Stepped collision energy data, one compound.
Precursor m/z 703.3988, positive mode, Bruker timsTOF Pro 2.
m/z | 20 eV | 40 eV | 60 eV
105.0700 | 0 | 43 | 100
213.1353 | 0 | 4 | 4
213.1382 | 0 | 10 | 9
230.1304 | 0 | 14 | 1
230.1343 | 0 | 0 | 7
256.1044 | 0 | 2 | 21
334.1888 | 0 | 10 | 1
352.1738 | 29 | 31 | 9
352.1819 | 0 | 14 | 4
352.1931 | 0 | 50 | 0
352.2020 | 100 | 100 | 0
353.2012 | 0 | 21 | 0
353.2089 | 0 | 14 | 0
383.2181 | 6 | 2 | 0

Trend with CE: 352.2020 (C21H26N3O2+) dominant early, 105.0700 (C8H9+) dominant late.
Selected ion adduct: [2M+H]+
Exercise: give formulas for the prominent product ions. 352.2020 C21H26N3O2+, 230.1304 C13H16N3O+, 105.0700 C8H9+
Q: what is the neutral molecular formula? C21H25N3O2
Resolved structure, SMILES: Cc1ccccc1CN(Cc1ccccn1)C(=O)C1CCCCC(=O)N1
